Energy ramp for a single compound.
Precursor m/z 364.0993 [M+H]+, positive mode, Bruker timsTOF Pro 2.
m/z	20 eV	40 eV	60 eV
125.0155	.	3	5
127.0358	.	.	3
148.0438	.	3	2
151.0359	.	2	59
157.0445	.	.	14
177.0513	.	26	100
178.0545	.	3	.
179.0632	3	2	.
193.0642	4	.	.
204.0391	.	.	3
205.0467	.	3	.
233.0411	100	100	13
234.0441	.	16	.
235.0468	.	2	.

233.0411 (C13H7F2O2+) rules the low-energy spectrum, and 177.0513 (C11H7F2+) rules the high-energy one.
fragments	233.0411 C13H7F2O2+, 177.0513 C11H7F2+, 157.0445 C11H6F+
formula	C18H15F2NO5
smiles	O=C(O)C1COCCN1C(=O)c1ccc(Oc2ccc(F)c(F)c2)cc1
